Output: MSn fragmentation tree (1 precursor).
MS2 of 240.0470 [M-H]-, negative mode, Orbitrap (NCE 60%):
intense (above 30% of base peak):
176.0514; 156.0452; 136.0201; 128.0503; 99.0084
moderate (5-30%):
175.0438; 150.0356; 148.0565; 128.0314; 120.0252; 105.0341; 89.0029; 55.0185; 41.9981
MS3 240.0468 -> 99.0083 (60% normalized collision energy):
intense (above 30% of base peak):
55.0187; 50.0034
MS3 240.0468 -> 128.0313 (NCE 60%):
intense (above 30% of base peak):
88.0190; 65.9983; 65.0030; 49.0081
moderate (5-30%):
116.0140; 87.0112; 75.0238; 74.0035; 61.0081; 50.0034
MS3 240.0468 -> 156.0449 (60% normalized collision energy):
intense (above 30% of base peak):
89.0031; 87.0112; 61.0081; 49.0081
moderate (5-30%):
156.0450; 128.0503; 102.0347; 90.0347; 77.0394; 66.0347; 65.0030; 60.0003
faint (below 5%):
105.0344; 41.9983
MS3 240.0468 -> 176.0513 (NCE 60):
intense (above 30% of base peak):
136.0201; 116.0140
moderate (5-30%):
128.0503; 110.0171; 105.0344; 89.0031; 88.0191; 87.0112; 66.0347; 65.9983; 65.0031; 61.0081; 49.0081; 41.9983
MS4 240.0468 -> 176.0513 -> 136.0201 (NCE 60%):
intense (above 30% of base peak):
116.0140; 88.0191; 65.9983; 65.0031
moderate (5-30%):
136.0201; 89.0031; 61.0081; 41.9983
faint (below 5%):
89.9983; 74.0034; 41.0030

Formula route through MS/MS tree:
C11H8F2NO3- -(C7H5F2N)-> C4H3O3-
C11H8F2NO3- -(C5H4O3)-> C6H4F2N-
C11H8F2NO3- -(CH2F2O2)-> C10H6NO-
C11H8F2NO3- -(CHFO2)-> C10H7FNO- -(C3H4)-> C7H3FNO-
Assigned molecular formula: C11H9F2NO3. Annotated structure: O=C(O)C1CC(=O)N(c2ccc(F)cc2F)C1.
